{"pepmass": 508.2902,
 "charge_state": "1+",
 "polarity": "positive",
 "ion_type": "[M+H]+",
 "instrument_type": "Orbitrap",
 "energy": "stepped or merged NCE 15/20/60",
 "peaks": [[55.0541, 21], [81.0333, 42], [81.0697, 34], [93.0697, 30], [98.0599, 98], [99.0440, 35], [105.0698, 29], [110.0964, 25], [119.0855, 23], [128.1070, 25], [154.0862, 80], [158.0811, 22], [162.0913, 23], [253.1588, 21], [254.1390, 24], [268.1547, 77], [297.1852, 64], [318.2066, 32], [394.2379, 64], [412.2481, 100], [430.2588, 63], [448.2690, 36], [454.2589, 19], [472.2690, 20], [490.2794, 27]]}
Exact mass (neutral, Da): 507.2832. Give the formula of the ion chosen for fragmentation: C27H42NO8+. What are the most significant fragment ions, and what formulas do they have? 430.2588 C25H36NO5+, 412.2481 C25H34NO4+, 394.2379 C25H32NO3+, 297.1852 C20H25O2+, 268.1547 C14H22NO4+, 154.0862 C8H12NO2+, 98.0599 C5H8NO+, 81.0333 C5H5O+. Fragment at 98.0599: C5H8NO+. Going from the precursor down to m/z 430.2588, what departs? C2H6O3. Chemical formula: C27H41NO8. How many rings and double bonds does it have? 8. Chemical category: Fatty Acyls. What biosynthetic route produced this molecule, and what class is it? Fatty acids; Fatty amides. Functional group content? ester, amide, alcohol, epoxide. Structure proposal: CC(=O)OC(C)C=CC(=O)NC1CC(C)C(CC=C(C)C=CC2OC(C)(O)CC3(CO3)C2O)OC1C.
